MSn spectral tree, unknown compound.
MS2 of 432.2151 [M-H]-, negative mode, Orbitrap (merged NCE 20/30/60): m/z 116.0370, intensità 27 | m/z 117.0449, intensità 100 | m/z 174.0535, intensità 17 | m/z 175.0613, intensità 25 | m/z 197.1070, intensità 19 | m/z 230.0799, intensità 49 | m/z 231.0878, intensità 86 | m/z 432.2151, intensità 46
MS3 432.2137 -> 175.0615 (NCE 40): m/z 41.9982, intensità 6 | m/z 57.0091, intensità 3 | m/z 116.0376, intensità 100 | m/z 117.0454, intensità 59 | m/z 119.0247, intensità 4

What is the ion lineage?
C23H26N7O2- -(C15H19N3O)-> C8H7N4O-
Which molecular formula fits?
C23H27N7O2
What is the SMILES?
CCC(=O)NNC(=O)c1ccc(-n2nnnc2C2(Nc3ccccc3)CCCCC2)cc1
Molecule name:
4-[5-(1-anilinocyclohexyl)tetrazol-1-yl]-N'-propanoylbenzohydrazide
